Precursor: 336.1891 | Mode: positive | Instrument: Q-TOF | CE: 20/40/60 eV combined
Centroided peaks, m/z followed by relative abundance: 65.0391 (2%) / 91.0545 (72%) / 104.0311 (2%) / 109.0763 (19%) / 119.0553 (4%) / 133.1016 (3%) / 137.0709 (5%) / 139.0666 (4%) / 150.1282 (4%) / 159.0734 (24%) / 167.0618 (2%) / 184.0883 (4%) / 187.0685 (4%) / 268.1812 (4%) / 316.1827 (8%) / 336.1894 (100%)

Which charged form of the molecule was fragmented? [M+H]+. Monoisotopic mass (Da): 335.1809. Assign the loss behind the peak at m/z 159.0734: C11H15NO. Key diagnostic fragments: 91.0545 = benzyl/tropylium. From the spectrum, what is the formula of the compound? C18H23F2N3O. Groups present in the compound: amide, benzene ring, pyrazole. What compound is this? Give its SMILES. CCC(CNC(=O)Cc1c(C)nn(C(F)F)c1C)c1ccccc1. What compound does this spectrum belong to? 2-[1-(difluoromethyl)-3,5-dimethyl-1H-pyrazol-4-yl]-N-(2-phenylbutyl)acetamide.
